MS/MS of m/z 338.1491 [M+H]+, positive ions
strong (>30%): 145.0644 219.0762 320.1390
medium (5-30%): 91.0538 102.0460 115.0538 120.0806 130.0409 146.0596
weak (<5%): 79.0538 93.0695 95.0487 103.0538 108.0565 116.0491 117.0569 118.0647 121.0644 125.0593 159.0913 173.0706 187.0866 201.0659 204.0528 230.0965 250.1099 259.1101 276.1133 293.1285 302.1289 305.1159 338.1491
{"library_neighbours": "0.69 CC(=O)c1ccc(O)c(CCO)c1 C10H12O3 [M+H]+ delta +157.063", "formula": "C19H19N3O3", "neutral_losses": "H2O (water) to 320.1390; H4O2 (two waters) to 302.1289", "diagnostic_ions": "91.0538 = benzyl/tropylium", "smiles": "COc1cccc(-c2cc(C(=O)Nc3cc(CO)ccc3C)[nH]n2)c1", "instrument": "Orbitrap ID-X", "collision_energy": "merged NCE 15/20/60"}
